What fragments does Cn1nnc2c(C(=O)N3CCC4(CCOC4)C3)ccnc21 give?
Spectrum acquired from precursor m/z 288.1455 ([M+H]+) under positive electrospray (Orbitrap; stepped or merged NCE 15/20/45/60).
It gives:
peaks <- data.frame(mz = c(288.1458, 190.0724, 179.0565, 178.0725, 151.0616, 91.0543, 78.0339, 51.0231),
  h = c(100, 5, 42, 3, 4, 2, 60, 8),
  ion = c("C14H18N5O2+", "C8H8N5O+", NA, "C7H8N5O+", NA, "C7H7+", "C5H4N+", "C4H3+"))
